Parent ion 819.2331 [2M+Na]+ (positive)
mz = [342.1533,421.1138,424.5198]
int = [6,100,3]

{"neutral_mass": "398.1224", "formula": "C17H20F2N4O3S", "instrument": "Bruker timsTOF Pro 2", "collision_energy": "40 eV", "ccs": "265.8"}
